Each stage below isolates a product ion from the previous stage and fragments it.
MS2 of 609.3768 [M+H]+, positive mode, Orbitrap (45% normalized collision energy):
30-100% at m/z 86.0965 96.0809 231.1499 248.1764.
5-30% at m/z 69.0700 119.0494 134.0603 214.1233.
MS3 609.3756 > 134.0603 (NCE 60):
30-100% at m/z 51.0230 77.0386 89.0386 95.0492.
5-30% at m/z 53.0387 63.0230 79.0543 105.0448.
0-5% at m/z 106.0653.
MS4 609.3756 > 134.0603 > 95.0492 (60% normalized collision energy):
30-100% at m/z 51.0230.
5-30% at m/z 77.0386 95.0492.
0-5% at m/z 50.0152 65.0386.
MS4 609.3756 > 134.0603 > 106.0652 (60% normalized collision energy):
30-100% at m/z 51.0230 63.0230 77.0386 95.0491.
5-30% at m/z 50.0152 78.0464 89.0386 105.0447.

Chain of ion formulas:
C33H49N6O5+ -(C25H41N5O4)-> C8H8NO+ -(C2HN)-> C6H7O+
C33H49N6O5+ -(C25H41N5O4)-> C8H8NO+ -(CO)-> C7H8N+
FORMULA	C33H48N6O5
SMILES	CCC(C)C(NC(=O)C(CC1CCCCC1)NC(=O)c1ccno1)C(=O)NCc1cccc(C(=O)N2CCC(CN)CC2)c1
